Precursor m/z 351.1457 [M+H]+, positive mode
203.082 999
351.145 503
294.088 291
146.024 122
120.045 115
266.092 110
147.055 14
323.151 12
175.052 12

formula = C19H18N4O3
precursor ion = C19H19N4O3+
smiles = O=C1CN(C(=O)c2ccc(NC(=O)NC3CC3)cc2)c2ccccc2N1
instrument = Bruker timsTOF Pro 2
collision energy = 20 eV
ccs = 189.0
